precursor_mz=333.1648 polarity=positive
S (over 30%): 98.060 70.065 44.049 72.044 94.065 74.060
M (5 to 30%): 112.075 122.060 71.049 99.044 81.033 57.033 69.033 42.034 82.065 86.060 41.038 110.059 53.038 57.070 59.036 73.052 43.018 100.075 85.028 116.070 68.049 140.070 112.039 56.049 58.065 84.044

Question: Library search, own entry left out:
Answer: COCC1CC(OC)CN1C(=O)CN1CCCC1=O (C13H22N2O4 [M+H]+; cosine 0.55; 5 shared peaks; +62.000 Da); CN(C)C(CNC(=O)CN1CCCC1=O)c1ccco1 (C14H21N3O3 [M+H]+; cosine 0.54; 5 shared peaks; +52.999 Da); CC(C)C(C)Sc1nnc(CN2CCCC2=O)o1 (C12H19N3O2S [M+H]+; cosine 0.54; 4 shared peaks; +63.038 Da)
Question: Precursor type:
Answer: [M+H]+
Question: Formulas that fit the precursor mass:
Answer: C15H25FN2O3S (+1.6 ppm), C14H24N2O7 (-2.5 ppm), C16H18F2N6 (+4.3 ppm); 26 CHNOPSFCl formulas within 5 ppm
Question: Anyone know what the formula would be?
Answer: C14H24N2O7
Question: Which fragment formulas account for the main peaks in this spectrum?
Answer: 98.060 C5H8NO+; 70.065 C4H8N+; 44.049 C2H6N+
Question: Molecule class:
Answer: Organoheterocyclic compounds > Dioxanes > 1,4-dioxanes
Question: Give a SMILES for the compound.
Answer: CNC1C(O)C(NC)C2OC3(O)C(=O)CC(C)OC3OC2C1O
Question: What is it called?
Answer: Spectinomycin
Question: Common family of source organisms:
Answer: Streptomycetaceae
Question: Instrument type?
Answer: Orbitrap ID-X
Question: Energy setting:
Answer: 60% (normalized)
